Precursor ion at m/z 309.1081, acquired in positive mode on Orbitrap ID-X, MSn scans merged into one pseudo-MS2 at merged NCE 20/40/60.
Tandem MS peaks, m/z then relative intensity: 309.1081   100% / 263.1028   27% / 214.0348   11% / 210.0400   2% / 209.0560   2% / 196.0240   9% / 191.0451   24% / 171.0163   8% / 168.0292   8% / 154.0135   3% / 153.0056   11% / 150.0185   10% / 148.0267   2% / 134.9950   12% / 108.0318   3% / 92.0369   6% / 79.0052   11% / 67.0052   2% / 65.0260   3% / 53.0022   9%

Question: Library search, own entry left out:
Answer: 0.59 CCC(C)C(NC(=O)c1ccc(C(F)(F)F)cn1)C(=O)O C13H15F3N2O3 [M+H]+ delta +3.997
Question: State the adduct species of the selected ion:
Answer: [M+H]+
Question: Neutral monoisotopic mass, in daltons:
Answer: 308.1008
Question: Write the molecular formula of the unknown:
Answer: C14H16N2O6
Question: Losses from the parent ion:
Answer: CH2O2 (formic acid (or H2O + CO)) to 263.1028
Question: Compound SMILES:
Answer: c12c(OC)c(=O)c(C(=O)O)cn1CC1OCCC(C)N1C2=O
